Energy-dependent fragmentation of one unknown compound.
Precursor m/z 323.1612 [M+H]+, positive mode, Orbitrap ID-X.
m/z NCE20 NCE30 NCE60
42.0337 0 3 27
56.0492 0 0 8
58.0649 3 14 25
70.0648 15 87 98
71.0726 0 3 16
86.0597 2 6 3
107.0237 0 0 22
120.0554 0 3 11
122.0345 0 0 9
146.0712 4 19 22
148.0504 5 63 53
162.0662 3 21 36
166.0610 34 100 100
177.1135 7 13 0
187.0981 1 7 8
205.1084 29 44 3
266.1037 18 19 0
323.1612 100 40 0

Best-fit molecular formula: C17H18N6O
Structure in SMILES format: c1cccc(-c2noc(-c3cncnc3N3CCN(C)CC3)n2)c1
